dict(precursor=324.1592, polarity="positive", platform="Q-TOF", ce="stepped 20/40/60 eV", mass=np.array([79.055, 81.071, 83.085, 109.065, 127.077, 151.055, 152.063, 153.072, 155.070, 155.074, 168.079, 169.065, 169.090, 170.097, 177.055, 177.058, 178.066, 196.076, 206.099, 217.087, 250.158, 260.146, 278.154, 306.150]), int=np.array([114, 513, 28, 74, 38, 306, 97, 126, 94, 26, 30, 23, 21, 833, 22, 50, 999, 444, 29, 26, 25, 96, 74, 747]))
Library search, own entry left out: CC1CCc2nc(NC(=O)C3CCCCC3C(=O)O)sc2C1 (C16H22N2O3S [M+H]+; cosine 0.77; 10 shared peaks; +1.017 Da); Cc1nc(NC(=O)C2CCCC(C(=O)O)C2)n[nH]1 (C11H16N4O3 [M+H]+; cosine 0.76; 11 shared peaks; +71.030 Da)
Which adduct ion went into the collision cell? [M+H]+
Which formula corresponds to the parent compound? C20H21NO3
Main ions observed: 306.150 C20H20NO2+, 196.076 C13H10NO+, 178.066 C13H8N+, 170.097 C12H12N+, 81.071 C6H9+
Structural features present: carboxylic acid, amide, benzene ring
Compound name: 2-[([1,1'-biphenyl]-2-ylamino)carbonyl]cyclohexanecarboxylic acid
Deduced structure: O=C(O)C1CCCCC1C(=O)Nc1ccccc1-c1ccccc1
